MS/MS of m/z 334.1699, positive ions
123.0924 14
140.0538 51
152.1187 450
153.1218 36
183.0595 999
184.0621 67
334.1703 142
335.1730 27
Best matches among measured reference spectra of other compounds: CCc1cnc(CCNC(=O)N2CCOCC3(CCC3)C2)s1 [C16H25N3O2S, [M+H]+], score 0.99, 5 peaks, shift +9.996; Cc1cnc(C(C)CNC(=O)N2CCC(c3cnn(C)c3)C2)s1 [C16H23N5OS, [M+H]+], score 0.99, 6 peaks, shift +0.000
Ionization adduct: [M+H]+
Neutral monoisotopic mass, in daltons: 333.1623
What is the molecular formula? C16H23N5OS
Enter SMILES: Cc1csc(C(C)CNC(=O)N2CCC(c3cnn(C)c3)C2)n1
Which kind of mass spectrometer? Bruker timsTOF Pro 2
CE: 20 eV
CCS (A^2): 181.5
